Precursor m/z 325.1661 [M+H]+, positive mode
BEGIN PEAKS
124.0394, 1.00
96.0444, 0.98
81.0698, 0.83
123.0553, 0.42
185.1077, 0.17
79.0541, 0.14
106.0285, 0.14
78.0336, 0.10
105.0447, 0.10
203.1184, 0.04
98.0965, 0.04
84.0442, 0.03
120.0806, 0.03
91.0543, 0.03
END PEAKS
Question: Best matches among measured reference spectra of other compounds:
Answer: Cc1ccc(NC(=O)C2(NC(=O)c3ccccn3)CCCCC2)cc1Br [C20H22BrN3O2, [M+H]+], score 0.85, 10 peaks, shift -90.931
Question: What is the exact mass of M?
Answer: 324.1586
Question: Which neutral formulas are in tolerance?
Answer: C18H20N4O2 (+0.6 ppm), C15H24ClF3N2 (+2.5 ppm), C15H21FN4O3 (-2.9 ppm), C13H20F4N4O (+4.6 ppm); 17 CHNOPSFCl formulas within 5 ppm
Question: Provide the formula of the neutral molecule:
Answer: C18H20N4O2
Question: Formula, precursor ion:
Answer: C18H21N4O2+
Question: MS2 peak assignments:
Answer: 123.0553 C6H7N2O+, 96.0444 C5H6NO+, 81.0698 C6H9+
Question: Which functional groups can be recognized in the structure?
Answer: amide; pyridine
Question: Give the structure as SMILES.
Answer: O=C(NC1CCCCC1NC(=O)c1ccccn1)c1ccccn1
Question: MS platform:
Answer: Orbitrap ID-X
Question: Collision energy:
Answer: 60% (normalized)
